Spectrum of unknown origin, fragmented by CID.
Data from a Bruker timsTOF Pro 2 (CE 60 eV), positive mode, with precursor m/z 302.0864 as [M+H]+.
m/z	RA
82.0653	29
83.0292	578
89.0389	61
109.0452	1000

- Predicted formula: C13H16FNO4S
- Deduced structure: Cc1cc(F)cc(S(=O)(=O)N2CC(C)C(C(=O)O)C2)c1
- Identify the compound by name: rac-(3R,4R)-1-(3-fluoro-5-methylbenzenesulfonyl)-4-methylpyrrolidine-3-carboxylic acid
